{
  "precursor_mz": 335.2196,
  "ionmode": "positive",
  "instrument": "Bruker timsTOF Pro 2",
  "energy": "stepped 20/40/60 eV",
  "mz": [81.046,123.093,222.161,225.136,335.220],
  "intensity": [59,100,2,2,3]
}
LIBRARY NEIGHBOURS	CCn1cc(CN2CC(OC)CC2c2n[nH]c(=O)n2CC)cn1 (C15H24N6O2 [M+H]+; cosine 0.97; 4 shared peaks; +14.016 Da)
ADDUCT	[M+H]+
FORMULA	C16H26N6O2
FRAGMENTS	123.093 C7H11N2+; 81.046 C4H5N2+
RDBE	7
SMILES	CC(C)n1cc(CN2CC(OC)CC2c2n[nH]c(=O)n2CC)cn1
